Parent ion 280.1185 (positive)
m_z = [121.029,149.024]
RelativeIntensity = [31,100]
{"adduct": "[M+H]+", "formula": "C14H17NO5", "fragments": "149.024 C8H5O3+, 121.029 C7H5O2+", "smiles": "CCOC(=O)C(C)(C)NC(=O)c1ccc2c(c1)OCO2", "instrument": "Bruker timsTOF Pro 2", "collision_energy": "40 eV"}
